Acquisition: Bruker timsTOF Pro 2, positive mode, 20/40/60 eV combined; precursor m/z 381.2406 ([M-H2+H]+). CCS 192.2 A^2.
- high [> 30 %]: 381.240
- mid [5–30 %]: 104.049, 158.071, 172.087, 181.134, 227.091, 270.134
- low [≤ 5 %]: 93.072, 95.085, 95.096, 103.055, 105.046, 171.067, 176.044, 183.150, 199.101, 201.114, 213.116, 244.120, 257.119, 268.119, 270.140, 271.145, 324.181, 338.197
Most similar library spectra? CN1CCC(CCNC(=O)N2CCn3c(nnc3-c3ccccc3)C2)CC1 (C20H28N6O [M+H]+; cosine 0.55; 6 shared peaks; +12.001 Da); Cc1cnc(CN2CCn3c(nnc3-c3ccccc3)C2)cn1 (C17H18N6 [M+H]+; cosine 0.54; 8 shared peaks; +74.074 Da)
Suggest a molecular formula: C21H30N6O
Major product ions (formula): 181.134 C10H17N2O+, 172.087 C10H10N3+, 158.071 C9H8N3+
Which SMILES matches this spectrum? CN(C)CC1(CNC(=O)N2CCn3c(nnc3-c3ccccc3)C2)CCCC1
